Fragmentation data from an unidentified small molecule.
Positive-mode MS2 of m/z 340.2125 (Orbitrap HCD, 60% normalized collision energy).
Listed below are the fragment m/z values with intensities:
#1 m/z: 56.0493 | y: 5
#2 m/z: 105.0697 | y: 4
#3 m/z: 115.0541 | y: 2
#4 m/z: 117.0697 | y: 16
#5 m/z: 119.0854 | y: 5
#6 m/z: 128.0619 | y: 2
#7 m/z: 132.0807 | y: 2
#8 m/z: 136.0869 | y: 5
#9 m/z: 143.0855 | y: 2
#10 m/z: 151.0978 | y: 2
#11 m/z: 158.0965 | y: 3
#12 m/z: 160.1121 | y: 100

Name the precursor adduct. [M+H]+. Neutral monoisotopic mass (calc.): 339.2059. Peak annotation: 160.1121 C11H14N+; 136.0869 C7H10N3+; 119.0854 C9H11+; 117.0697 C9H9+; 56.0493 C3H6N+. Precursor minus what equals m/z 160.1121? C8H12N4O. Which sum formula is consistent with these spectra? C19H25N5O. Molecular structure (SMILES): Cc1nc2n(n1)CCCC2NC(=O)C(C)N1CCc2ccccc2C1.
